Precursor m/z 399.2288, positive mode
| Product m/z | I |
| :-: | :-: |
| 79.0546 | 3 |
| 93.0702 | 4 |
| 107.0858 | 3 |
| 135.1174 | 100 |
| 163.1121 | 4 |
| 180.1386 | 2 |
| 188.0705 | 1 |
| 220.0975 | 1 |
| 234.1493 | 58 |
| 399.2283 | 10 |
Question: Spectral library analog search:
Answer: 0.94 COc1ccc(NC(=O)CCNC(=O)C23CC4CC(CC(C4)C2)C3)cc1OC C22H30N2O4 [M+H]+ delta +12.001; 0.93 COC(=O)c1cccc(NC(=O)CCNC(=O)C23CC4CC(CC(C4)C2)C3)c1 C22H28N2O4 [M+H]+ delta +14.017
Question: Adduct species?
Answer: [M+H]+
Question: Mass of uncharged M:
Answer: 398.2206
Question: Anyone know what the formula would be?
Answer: C23H30N2O4
Question: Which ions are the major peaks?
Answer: 234.1493 C14H20NO2+, 135.1174 C10H15+, 93.0702 C7H9+
Question: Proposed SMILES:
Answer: COC(=O)c1ccc(C)c(NC(=O)CCNC(=O)C23CC4CC(CC(C4)C2)C3)c1
Question: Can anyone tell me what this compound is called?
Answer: methyl 3-{3-[(adamantan-1-yl)formamido]propanamido}-4-methylbenzoate
Question: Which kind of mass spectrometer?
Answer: Bruker timsTOF Pro 2
Question: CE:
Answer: 20/40/60 eV combined
Question: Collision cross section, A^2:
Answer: 208.0
